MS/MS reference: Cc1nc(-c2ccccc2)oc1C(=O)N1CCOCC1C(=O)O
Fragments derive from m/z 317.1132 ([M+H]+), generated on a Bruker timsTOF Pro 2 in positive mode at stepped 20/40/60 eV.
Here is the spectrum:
ms2 = [(77.0388, 22, "C6H5+"), (86.0601, 6, "C4H8NO+"), (91.0547, 3), (104.0497, 10), (105.0337, 48), (130.0654, 11, "C9H8N+"), (158.0605, 5, "C10H8NO+"), (160.0763, 6, "C10H10NO+"), (186.0554, 6, "C11H8NO2+"), (188.0707, 2, "C11H10NO2+"), (204.0658, 11), (317.1138, 100, "C16H17N2O5+")]
CCS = 175.2
